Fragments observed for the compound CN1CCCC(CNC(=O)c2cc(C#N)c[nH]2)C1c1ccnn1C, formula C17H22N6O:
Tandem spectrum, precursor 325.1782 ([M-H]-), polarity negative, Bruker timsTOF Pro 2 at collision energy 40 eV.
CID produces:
above 30% of base peak: [325.180 243.126 91.031]
5-30%: [215.094 147.043 118.017]
below 5%: [174.067 146.035 134.035 90.023]
